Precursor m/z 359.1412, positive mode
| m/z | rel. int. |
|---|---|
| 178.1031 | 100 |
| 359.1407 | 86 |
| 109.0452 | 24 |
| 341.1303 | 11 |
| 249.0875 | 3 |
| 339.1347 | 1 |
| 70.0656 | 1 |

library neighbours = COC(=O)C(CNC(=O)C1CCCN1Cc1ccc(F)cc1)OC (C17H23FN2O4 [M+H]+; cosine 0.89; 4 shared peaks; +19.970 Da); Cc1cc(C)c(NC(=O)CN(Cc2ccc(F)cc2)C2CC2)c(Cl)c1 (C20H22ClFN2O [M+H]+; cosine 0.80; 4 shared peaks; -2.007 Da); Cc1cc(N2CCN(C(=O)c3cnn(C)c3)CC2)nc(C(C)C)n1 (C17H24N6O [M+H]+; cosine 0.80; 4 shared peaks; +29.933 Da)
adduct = [M+H]+
formula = C19H19FN2O4
smiles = O=C(O)c1cc(NC(=O)C2CCCN2Cc2ccc(F)cc2)ccc1O
instrument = Bruker timsTOF Pro 2
collision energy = 20 eV
ccs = 182.3
